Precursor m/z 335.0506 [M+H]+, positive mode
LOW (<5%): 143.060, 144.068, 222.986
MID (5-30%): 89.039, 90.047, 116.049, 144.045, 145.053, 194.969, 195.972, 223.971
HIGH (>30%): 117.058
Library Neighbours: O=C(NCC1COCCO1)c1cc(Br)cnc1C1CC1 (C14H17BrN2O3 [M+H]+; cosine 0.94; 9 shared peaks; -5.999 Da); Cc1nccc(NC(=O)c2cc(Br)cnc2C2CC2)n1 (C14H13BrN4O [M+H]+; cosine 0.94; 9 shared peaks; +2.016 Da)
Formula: C14H15BrN4O
Fragments: 223.971 C9H7BrNO+; 194.969 C8H6BrN+; 144.068 C9H8N2+; 144.045 C9H6NO+; 117.058 C8H7N+; 116.049 C8H6N+
Smiles: O=C(NCCn1cccn1)c1cc(Br)cnc1C1CC1
Instrument: Bruker timsTOF Pro 2
Collision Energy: 60 eV
Ccs: 171.2
